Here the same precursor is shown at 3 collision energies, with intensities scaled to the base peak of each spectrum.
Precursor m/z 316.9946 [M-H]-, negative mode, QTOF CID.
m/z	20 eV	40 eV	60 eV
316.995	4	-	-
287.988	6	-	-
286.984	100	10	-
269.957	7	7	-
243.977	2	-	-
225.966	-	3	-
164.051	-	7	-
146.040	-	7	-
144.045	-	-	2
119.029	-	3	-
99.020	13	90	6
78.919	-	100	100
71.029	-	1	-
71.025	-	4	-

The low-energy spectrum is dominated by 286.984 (C10H9BrFN2O2-), the high-energy spectrum by 78.919 (Br-).
{"formula": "C11H12BrFN2O3", "smiles": "Cc1c(Br)cc(F)cc1C(=O)NC(CO)C(N)=O"}
